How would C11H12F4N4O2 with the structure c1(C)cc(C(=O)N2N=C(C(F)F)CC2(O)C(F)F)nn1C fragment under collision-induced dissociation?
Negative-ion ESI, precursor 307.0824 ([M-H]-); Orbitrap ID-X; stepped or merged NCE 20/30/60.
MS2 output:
49.0078|52
50.0030|29
82.0092|52
117.0151|51
118.0104|50
156.0321|40
163.0618|44
167.0229|46
171.0557|261
187.0505|25
219.0687|42
239.0632|999
250.0386|29
267.0693|104
287.0750|55
307.0804|226
